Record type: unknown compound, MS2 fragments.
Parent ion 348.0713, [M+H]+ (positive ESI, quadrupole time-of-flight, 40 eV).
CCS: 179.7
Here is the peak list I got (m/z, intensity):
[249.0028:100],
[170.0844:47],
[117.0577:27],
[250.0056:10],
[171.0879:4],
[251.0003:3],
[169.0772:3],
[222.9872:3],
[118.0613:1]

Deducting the [M+H]+ adduct from the precursor gives 348.0713 - 1.0073 = 347.0640 Da.
Elemental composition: C16H18BrN3O, +2.0 ppm, RDBE 9.
Working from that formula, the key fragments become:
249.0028 C11H10BrN2+, loss of C5H9NO
170.0844 C11H10N2+, loss of C5H9BrNO
Fragment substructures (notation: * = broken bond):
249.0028 *C(C)c1nc(-c2ccc(Br)cc2)c[nH]1
170.0844 *c1ccc(-c2c[nH]c(C(*)C)n2)cc1
Annotation: C=CCCC(=O)NC(C)c1nc(-c2ccc(Br)cc2)c[nH]1, C16H18BrN3O
